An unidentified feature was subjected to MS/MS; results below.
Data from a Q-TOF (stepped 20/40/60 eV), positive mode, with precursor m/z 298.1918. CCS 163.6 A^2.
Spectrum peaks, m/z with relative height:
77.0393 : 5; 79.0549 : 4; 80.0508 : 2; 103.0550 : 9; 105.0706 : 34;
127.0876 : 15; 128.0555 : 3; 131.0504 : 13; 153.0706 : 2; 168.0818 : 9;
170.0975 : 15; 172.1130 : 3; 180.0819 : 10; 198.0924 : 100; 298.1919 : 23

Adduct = [M+H]+
Precursor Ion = C18H24N3O+
Fragments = 198.0924 C13H12NO+; 180.0819 C13H10N+; 170.0975 C12H12N+; 168.0818 C12H10N+; 127.0876 C6H11N2O+; 105.0706 C8H9+; 103.0550 C8H7+; 77.0393 C6H5+
Diagnostic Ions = 77.0393 = phenyl
Formula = C18H23N3O
Rdbe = 9
Smiles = NCC1CCN(C(=O)c2cccn2CCc2ccccc2)C1
